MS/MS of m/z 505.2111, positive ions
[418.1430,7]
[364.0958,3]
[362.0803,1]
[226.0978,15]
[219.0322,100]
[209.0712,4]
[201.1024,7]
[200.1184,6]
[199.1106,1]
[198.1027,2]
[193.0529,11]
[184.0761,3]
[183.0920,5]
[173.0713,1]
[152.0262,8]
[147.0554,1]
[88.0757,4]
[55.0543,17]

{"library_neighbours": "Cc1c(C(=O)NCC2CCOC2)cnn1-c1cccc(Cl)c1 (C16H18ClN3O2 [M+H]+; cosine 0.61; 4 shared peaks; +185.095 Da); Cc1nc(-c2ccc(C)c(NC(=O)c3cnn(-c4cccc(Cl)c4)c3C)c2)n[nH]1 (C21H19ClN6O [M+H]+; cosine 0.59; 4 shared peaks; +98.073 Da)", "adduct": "[M+H]+", "formula": "C27H29ClN6O2", "precursor_ion": "C27H30ClN6O2+", "fragments": "418.1430 C23H21ClN5O+; 226.0978 C13H12N3O+; 219.0322 C11H8ClN2O+; 209.0712 C13H9N2O+; 200.1184 C12H14N3+; 193.0529 C10H10ClN2+; 183.0920 C12H11N2+; 55.0543 C4H7+", "class": "Benzene and substituted derivatives / Anilides", "smiles": "Cc1c(C(=O)Nc2ccc(N3CCC(N4CCOCC4)CC3)c(C#N)c2)cnn1-c1ccc(Cl)cc1", "instrument": "Orbitrap ID-X", "collision_energy": "60% (normalized)"}
